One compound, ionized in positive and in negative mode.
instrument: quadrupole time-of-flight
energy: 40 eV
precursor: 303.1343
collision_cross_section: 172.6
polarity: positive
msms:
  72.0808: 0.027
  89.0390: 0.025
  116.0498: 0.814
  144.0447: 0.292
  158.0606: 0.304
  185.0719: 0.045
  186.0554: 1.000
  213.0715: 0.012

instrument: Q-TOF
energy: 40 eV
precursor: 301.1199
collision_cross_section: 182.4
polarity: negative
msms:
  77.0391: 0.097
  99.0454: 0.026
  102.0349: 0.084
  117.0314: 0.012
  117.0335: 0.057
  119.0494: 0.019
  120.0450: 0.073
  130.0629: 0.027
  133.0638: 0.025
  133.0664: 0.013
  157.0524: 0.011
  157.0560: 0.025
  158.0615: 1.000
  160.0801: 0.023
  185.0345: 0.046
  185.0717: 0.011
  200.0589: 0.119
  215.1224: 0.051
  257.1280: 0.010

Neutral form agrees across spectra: 302.1270 from 303.1343 as [M+H]+; 302.1272 from 301.1199 as [M-H]-.
FORMULA: C16H18N2O4
FRAGMENTS: from the [M-H]- precursor, 200.0589 C11H8N2O2-; 185.0345 C10H5N2O2-; 158.0615 C10H8NO-; 77.0391 C6H5-
SMILES: CCC(C)(NC(=O)c1nc(-c2ccccc2)oc1C)C(=O)O
